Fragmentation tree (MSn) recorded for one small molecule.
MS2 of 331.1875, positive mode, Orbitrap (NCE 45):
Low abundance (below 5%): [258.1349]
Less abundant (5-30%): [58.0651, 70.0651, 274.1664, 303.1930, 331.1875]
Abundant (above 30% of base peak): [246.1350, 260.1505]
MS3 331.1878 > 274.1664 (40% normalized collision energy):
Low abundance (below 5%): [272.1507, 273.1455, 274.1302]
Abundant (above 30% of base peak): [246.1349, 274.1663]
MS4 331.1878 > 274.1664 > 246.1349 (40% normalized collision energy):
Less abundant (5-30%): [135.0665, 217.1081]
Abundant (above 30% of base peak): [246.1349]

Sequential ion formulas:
C16H23N6O2+ -(C2H3NO)-> C14H20N5O+ -(C2H4)-> C12H16N5O+
{"adduct": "[M+H]+", "formula": "C16H22N6O2", "smiles": "CN1CCN(c2cc(N3CCC4(CNC(=O)C4)C3)ncn2)CC1=O"}
